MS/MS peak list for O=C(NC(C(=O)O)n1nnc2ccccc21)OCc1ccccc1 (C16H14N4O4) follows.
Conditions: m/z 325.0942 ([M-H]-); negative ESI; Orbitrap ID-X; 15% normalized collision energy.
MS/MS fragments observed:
217.0357 Th, 10 [C9H5N4O3-]; 206.0447 Th, 100; 173.0459 Th, 54; 118.0404 Th, 24 [C6H4N3-]; 41.9981 Th, 2 [CNO-]
